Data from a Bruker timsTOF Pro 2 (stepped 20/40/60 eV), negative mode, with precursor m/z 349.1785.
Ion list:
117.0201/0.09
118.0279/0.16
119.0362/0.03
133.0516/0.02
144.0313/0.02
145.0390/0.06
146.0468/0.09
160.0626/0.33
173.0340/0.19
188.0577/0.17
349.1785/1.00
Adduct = [M-H]-
Formula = C19H22N6O
Name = N-methyl-2-[methyl(7H-purin-6-yl)amino]-N-[(1-phenylcyclopropyl)methyl]acetamide
Smiles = CN(CC1(c2ccccc2)CC1)C(=O)CN(C)c1ncnc2nc[nH]c12
